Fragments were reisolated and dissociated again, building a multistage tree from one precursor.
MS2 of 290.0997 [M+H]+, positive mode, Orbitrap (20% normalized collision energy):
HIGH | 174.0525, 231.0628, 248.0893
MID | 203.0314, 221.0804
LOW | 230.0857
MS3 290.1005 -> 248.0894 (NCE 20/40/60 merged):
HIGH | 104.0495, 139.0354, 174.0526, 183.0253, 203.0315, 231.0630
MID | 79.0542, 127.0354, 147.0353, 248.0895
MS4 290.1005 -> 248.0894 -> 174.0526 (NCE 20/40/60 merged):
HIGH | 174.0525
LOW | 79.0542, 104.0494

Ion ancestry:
C13H15F3NO3+ -(C2H2O)-> C11H13F3NO2+ -(C3H6O2)-> C8H7F3N+
So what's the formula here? C13H14F3NO3. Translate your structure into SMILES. CCOC(=O)C(NC(C)=O)(c1ccccc1)C(F)(F)F.
